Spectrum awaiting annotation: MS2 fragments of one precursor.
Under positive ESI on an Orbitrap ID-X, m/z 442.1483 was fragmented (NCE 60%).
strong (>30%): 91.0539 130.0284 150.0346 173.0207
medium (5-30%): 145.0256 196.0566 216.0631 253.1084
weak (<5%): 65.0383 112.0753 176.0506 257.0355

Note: [M+H]+ assumed; M = 442.1483 - 1.0073 = 441.1410 Da.
My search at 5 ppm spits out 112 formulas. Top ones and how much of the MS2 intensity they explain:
C16H20FN7O7 +0.5 ppm, 99%
C22H26F3NOS2 +0.5 ppm, 99%
C22H18F3N5O2 -0.5 ppm, 100%
C17H24N5O7P -0.7 ppm, 100%
C17H24FN7O2S2 -1.5 ppm, 99%
No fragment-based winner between C22H18F3N5O2 and C17H24N5O7P; C22H18F3N5O2 is assigned (-0.5 ppm, RDBE 15).
Here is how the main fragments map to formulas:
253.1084 C14H13N4O+, loss of C8H6F3NO
216.0631 C10H9F3NO+, loss of C12H10N4O
196.0566 C10H8F2NO+, loss of C12H11FN4O
173.0207 C8H4F3O+, loss of C14H15N5O
150.0346 C8H5FNO+, loss of C14H14F2N4O
145.0256 C7H4F3+, loss of C15H15N5O2
130.0284 C8H4NO+, loss of C14H15F3N4O
91.0539 C7H7+, loss of C15H12F3N5O2; benzyl/tropylium
Structure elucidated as O=C(NCCn1ncc2c(=O)n(Cc3ccccc3)cnc21)c1ccccc1C(F)(F)F; its formula is C22H18F3N5O2.
